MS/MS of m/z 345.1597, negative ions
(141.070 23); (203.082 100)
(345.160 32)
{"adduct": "[M-H]-", "neutral_mass": "346.1681", "candidate_formulas": "C15H19FN8O (+1.1 ppm), C11H24F2N4O6 (+1.7 ppm), C15H27FN4S2 (+2.5 ppm), C22H22N2O2 (-3.3 ppm), C14H29ClF2N2OS (+3.6 ppm); 27 CHNOPSFCl formulas within 5 ppm", "formula": "C22H22N2O2", "fragments": "203.082 C11H11N2O2-, 141.070 C11H9-", "smiles": "CC(C)C(=O)Nc1cccc(NC(=O)Cc2cccc3ccccc23)c1", "instrument": "Orbitrap ID-X", "collision_energy": "20% (normalized)"}
